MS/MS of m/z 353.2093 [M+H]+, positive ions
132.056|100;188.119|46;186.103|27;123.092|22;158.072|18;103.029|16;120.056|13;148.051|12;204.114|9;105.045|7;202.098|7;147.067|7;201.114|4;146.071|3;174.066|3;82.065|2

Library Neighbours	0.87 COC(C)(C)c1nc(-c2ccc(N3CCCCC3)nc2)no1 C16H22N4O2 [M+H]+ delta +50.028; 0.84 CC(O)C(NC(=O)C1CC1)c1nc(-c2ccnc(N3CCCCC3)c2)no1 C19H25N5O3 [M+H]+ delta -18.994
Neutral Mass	352.2012
Candidate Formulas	C19H24N6O (+2.5 ppm), C15H32N2O5S (-3.3 ppm), C18H31F3OS (-7.8 ppm); 35 CHNOPSFCl formulas within 10 ppm
Formula	C19H24N6O
Precursor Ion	C19H25N6O+
Fragments	158.072 C9H8N3+; 123.092 C7H11N2+; 103.029 C6H3N2+
Rdbe	11
Smiles	Cc1n[nH]c(C)c1C(C)c1nc(-c2ccc(N3CCCCC3)nc2)no1
Name	5-{5-[1-(3,5-dimethyl-1H-pyrazol-4-yl)ethyl]-1,2,4-oxadiazol-3-yl}-2-(piperidin-1-yl)pyridine
Instrument	Bruker timsTOF Pro 2
Collision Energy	60 eV
Ccs	198.5
